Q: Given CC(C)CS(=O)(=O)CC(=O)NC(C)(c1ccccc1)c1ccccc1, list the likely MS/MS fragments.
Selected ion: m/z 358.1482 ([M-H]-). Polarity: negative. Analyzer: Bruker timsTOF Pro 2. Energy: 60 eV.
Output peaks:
| m/z | rel. int. | ion |
|---|---|---|
| 63.9632 | 475 | O2S- |
| 77.9789 | 112 | CH2O2S- |
| 78.9868 | 999 | CH3O2S- |
| 93.0018 | 65 | C2H5O2S- |
Collision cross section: 185.5
